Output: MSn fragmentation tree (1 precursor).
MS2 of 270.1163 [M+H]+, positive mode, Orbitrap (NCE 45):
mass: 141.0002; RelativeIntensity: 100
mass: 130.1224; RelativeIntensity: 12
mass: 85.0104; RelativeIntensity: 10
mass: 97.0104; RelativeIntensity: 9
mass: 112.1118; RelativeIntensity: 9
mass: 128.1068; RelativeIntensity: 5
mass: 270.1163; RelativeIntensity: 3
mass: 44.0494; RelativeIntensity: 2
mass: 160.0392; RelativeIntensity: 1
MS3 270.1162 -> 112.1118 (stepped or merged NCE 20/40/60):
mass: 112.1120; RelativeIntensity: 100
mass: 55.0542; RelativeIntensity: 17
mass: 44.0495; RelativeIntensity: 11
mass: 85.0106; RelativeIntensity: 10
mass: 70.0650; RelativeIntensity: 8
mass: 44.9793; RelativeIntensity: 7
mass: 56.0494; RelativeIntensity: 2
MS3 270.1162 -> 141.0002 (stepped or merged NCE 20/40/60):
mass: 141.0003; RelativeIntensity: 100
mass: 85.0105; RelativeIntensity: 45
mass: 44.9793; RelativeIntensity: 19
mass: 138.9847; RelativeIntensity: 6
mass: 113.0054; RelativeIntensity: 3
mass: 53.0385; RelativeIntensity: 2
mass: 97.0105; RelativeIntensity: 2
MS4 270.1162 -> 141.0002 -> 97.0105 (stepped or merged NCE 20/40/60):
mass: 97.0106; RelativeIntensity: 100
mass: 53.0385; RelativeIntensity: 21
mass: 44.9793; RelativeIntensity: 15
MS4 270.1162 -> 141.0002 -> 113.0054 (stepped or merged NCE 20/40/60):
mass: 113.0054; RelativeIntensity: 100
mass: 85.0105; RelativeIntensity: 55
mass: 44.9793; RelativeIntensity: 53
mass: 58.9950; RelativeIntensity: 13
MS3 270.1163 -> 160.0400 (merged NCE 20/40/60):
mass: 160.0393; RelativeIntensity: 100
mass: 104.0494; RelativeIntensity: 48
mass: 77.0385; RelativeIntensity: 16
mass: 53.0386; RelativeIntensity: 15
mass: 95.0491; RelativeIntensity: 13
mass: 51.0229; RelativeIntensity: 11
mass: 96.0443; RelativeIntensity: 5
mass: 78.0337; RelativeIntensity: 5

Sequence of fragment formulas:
C13H20NO3S+ -(C6H6O3S)-> C7H14N+
C13H20NO3S+ -(C7H15NO)-> C6H5O2S+ -(CO2)-> C5H5S+
C13H20NO3S+ -(C7H15NO)-> C6H5O2S+ -(CO)-> C5H5OS+
Q: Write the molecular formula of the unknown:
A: C13H19NO3S
Q: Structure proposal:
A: O=C(O)c1sccc1CN1CCCCCC1CO
